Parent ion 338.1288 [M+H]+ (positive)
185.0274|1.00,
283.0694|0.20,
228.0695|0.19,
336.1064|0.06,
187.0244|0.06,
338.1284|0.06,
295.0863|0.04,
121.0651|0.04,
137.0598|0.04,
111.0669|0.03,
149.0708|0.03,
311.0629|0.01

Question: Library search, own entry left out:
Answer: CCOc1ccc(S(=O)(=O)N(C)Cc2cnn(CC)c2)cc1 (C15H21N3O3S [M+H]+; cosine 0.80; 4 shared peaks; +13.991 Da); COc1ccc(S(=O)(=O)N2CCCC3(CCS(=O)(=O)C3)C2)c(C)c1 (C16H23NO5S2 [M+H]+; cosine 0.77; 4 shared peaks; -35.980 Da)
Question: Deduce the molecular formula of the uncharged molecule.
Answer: C14H19N5O3S
Question: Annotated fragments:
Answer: 295.0863 C12H15N4O3S+, 228.0695 C10H14NO3S+, 185.0274 C8H9O3S+
Question: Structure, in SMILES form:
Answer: CCOc1ccc(S(=O)(=O)NC(C)c2nnnn2C2CC2)cc1
Question: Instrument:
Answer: Bruker timsTOF Pro 2
Question: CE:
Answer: 20 eV
Question: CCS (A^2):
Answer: 179.7
